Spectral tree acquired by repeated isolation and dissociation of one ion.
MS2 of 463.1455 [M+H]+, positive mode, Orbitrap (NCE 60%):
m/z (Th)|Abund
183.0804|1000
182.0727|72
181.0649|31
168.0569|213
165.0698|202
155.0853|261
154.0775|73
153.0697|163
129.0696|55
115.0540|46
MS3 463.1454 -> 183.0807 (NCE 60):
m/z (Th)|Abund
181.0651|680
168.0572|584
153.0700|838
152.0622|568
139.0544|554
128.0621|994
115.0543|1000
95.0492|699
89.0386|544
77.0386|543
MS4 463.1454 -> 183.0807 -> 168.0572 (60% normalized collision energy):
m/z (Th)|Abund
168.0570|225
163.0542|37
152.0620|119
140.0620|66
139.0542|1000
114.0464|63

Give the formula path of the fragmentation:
C21H21F6N2O3+ -(C8H10F6N2O2)-> C13H11O+ -(CH3)-> C12H8O+
Which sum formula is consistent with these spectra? C21H20F6N2O3
Likely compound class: Diphenylethers
What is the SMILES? O=C(OC(C(F)(F)F)C(F)(F)F)N1CCN(Cc2cccc(Oc3ccccc3)c2)CC1
